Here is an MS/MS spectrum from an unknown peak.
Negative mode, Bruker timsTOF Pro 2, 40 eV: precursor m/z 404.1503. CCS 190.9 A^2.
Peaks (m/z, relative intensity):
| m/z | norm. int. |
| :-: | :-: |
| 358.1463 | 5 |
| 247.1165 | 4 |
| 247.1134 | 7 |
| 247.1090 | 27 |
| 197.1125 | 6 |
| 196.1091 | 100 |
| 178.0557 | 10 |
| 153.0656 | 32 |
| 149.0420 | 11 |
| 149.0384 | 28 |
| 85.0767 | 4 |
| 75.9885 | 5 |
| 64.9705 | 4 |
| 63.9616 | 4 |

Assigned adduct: [M+HCOO]-. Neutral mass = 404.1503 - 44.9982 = 359.1521 Da.
formula_candidates=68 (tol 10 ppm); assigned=C15H25N3O5S; error=+1.7 ppm; rdbe=5
Fragment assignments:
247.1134 C10H19N2O3S-, loss of C6H7NO4
196.1091 C9H14N3O2-, loss of C7H12O5S
178.0557 C6H12NO3S-, loss of C10H14N2O4
153.0656 C7H9N2O2-, loss of C9H17NO5S
149.0384 C4H9N2O2S-, loss of C12H17NO5
Which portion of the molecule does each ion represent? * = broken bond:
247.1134 *N1CCN(S(=O)(=O)CC2CCCCO2)CC1
196.1091 *N1CCN(C(=O)C(=O)NC2CC2)CC1
178.0557 *N(*)S(=O)(=O)CC1CCCCO1
149.0384 *N1CCN(S(*)(=O)=O)CC1
Top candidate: N-cyclopropyl-2-{4-[(oxan-2-yl)methanesulfonyl]piperazin-1-yl}-2-oxoacetamide, C15H25N3O5S, SMILES O=C(NC1CC1)C(=O)N1CCN(S(=O)(=O)CC2CCCCO2)CC1
